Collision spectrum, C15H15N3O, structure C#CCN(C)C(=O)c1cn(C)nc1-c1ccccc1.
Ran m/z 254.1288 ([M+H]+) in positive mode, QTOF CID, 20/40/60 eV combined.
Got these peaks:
77.039 | 6 C6H5+
89.039 | 4
96.045 | 3 C5H6NO+
104.050 | 3
116.050 | 10
130.029 | 3
130.066 | 3
142.053 | 9 C9H6N2+
144.045 | 8
185.071 | 100 C11H9N2O+
198.103 | 3 C12H12N3+
254.129 | 25 C15H16N3O+
Collision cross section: 157.8
